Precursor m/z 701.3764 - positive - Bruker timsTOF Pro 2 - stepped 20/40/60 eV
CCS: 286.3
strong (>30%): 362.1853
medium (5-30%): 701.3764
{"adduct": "[2M+Na]+", "neutral_mass": "339.1947", "formula": "C20H25N3O2"}
